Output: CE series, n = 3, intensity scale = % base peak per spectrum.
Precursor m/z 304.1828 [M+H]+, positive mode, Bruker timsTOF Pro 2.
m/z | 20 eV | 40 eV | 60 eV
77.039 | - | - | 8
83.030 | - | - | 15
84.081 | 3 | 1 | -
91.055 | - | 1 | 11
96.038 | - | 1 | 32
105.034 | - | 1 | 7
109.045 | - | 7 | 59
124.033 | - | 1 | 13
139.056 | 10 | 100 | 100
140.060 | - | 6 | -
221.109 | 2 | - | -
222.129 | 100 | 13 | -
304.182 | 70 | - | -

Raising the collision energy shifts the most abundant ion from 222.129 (C13H17FNO+) to 139.056 (C8H8FO+).
Question: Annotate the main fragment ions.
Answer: 222.129 C13H17FNO+, 139.056 C8H8FO+, 109.045 C7H6F+, 96.038 C6H5F+, 83.030 C5H4F+
Question: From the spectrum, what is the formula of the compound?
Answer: C17H22FN3O
Question: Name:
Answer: 1-[(2-fluoro-3-methoxyphenyl)methyl]-3-(4-methyl-1H-pyrazol-1-yl)piperidine
Question: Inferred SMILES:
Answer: COc1cccc(CN2CCCC(n3cc(C)cn3)C2)c1F
